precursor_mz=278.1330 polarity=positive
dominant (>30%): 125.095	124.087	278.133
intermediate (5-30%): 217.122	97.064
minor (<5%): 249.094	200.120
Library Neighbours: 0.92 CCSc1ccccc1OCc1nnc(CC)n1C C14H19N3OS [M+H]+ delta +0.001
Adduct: [M+H]+
Candidate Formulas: C14H19N3OS (+3.0 ppm), C7H16FN9S (+8.6 ppm), C15H20NO2P (+9.2 ppm); 20 CHNOPSFCl formulas within 10 ppm
Formula: C14H19N3OS
Groups: thioether, benzene ring
Smiles: CCSc1ccccc1OCc1nnc(C)n1CC
Instrument: Bruker timsTOF Pro 2
Collision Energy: 20 eV
Ccs: 163.5
